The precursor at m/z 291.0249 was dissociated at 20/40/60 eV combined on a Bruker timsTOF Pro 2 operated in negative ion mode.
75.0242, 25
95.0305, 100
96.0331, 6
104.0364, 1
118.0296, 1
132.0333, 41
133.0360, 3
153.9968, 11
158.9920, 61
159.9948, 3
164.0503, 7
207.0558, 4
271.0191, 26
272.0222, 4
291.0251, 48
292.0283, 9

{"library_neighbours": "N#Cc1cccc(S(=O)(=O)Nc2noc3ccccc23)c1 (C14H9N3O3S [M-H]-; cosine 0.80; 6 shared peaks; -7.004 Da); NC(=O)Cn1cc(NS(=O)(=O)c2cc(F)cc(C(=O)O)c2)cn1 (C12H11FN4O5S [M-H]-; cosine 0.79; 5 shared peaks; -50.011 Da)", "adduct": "[M-H]-", "formula": "C13H9FN2O3S", "smiles": "O=S(=O)(Nc1noc2ccccc12)c1ccccc1F"}
